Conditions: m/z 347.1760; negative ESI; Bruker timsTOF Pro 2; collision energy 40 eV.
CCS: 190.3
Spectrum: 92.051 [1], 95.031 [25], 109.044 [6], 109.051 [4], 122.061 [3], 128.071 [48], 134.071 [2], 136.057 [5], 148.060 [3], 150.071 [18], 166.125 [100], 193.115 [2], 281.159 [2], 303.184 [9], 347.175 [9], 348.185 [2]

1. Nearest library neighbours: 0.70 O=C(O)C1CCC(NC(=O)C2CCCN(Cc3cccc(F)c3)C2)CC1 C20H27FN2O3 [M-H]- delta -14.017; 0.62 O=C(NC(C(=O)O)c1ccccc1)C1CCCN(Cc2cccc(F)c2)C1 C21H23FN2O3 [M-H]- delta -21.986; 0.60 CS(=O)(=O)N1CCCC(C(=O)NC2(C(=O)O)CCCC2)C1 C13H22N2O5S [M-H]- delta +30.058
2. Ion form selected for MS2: [M-H]-
3. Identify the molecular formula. C19H25FN2O3
4. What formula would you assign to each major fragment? 150.071 C9H9FN-, 128.071 C6H10NO2-, 95.031 C6H4F-
5. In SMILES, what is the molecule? O=C(O)C1CCN(C(=O)C2CCCN(Cc3cccc(F)c3)C2)CC1
